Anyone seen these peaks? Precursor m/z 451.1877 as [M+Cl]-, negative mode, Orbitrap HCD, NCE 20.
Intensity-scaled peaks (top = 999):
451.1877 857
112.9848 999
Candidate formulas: C25H33FO2S (-0.6 ppm), C19H32F4O5 (-0.7 ppm), C24H32O6 (-3.8 ppm); 50 CHNOPSFCl formulas within 5 ppm. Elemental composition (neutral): C24H32O6. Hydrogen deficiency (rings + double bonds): 9.
